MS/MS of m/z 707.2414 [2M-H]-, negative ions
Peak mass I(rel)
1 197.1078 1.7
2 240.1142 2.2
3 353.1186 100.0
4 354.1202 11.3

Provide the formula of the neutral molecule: C19H19ClN4O. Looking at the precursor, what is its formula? C38H37Cl2N8O2-. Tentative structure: O=C(c1ccncc1Cl)N1CCC(Cc2nc3ccccc3[nH]2)CC1. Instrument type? Bruker timsTOF Pro 2. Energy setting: 20/40/60 eV combined. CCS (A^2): 260.1.
